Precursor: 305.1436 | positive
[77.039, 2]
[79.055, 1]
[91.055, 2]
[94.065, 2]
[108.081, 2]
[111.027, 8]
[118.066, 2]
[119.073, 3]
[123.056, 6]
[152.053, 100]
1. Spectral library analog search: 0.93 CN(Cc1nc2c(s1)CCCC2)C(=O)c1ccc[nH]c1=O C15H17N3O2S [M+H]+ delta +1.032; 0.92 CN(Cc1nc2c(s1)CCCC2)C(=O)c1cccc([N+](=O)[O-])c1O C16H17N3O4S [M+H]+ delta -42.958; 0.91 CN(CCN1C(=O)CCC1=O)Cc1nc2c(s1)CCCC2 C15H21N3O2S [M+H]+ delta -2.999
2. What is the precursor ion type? [M+H]+
3. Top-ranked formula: C15H20N4OS
4. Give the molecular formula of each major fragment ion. 152.053 C8H10NS+, 123.056 C6H7N2O+
5. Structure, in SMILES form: Cc1cc(C(=O)N(C)Cc2nc3c(s2)CCCC3)n(C)n1
6. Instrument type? Bruker timsTOF Pro 2
7. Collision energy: 40 eV
8. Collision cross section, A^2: 175.6
